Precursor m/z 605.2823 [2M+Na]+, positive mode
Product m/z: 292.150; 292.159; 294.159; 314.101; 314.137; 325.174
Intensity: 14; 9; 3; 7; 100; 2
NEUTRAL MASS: 291.1471
FORMULA: C16H21NO4
INSTRUMENT: Bruker timsTOF Pro 2
COLLISION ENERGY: 20 eV
CCS: 230.1
